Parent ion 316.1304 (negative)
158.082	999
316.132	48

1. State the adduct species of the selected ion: [M-H]-
2. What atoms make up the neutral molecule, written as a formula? C16H19N3O4
3. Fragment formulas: 158.082 C7H12NO3-
4. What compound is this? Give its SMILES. c1ccn2ncc(CC(=O)N(CC(=O)O)C3CCOCC3)c2c1
5. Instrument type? Bruker timsTOF Pro 2
6. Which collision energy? 20/40/60 eV combined
7. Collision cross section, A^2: 179.2
